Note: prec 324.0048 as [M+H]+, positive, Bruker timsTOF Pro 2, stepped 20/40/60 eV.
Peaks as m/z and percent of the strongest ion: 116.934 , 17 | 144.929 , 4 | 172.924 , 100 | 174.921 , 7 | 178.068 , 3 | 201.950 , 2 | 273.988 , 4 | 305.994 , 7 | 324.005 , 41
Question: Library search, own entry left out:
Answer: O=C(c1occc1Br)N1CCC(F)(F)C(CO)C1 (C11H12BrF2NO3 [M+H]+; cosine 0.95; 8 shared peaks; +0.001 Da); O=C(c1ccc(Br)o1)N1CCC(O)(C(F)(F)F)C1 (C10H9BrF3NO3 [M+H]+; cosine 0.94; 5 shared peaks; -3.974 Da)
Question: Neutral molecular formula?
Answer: C11H12BrF2NO3
Question: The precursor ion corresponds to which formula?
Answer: C11H13BrF2NO3+
Question: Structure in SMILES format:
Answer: O=C(c1ccc(Br)o1)N1CCC(F)(F)C(CO)C1
